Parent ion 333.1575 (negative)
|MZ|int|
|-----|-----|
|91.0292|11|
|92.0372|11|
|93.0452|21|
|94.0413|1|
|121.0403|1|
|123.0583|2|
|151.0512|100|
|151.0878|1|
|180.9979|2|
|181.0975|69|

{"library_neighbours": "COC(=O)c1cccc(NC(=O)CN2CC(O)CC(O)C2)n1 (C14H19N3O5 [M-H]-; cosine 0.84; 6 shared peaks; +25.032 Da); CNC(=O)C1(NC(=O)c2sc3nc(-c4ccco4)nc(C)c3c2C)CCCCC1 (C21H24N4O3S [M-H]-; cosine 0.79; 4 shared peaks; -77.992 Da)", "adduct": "[M-H]-", "formula": "C16H22N4O4", "smiles": "COC(=O)c1cccc(NC(=O)CNC2(C(N)=O)CCCCC2)n1", "instrument": "Bruker timsTOF Pro 2", "collision_energy": "40 eV", "ccs": "206.0"}
